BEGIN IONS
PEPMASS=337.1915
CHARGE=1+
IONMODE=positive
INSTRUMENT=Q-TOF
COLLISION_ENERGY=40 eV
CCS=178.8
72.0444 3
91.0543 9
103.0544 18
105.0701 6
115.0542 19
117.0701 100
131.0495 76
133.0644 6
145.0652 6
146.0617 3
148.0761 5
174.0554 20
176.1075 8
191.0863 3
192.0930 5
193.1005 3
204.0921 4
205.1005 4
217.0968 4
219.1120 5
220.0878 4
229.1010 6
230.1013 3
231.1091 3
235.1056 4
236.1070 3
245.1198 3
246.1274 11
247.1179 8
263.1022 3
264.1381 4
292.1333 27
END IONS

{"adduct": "[M+H]+", "fragments": "292.1333 C19H18NO2+; 246.1274 C18H16N+; 174.0554 C10H8NO2+; 131.0495 C9H7O+; 117.0701 C9H9+; 115.0542 C9H7+; 103.0544 C8H7+; 91.0543 C7H7+", "diagnostic_ions": "91.0543 = benzyl/tropylium", "formula": "C21H24N2O2", "name": "N,N-dimethyl-3-{2-[(1-phenylcyclopropyl)formamido]ethyl}benzamide", "smiles": "c1ccc(C(=O)N(C)C)cc1CCNC(=O)C1(c2ccccc2)CC1"}
